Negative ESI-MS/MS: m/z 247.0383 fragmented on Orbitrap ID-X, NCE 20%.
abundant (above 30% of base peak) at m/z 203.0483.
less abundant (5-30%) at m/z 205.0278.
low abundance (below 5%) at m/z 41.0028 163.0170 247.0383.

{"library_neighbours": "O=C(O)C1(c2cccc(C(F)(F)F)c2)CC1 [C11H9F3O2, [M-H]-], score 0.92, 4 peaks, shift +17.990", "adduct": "[M-H]-", "candidate_formulas": "C11H8F4O2 (-1.9 ppm), C6H14FO7P (-2.2 ppm), C8H15ClF2O2S (+2.6 ppm), C8H9FN2O6 (+4.5 ppm), C8H12N2O5S (-4.5 ppm); 17 CHNOPSFCl formulas within 5 ppm", "formula": "C11H8F4O2", "fragments": "205.0278 C9H5F4O-; 203.0483 C10H7F4-", "groups": "carboxylic acid, benzene ring, trifluoromethyl, aryl fluoride", "smiles": "O=C(O)C1(c2cc(F)cc(C(F)(F)F)c2)CC1"}
